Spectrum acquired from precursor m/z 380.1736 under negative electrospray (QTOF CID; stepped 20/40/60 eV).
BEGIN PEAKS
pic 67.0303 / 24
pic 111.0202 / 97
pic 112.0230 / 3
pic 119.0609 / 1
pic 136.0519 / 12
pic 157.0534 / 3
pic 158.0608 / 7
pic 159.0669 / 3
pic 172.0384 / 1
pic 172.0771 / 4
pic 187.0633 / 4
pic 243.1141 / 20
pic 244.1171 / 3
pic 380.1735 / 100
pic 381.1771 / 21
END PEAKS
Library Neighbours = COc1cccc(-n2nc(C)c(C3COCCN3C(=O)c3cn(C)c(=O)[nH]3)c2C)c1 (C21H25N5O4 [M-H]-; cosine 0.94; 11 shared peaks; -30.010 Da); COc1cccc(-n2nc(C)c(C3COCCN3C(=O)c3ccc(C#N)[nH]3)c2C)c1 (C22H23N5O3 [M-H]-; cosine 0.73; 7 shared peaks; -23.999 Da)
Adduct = [M-H]-
Formula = C20H23N5O3
Fragments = 243.1141 C14H15N2O2-, 136.0519 C6H6N3O-, 67.0303 C3H3N2-
Smiles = COc1cccc(-n2nc(C)c(C3COCCN3C(=O)c3cc[nH]n3)c2C)c1
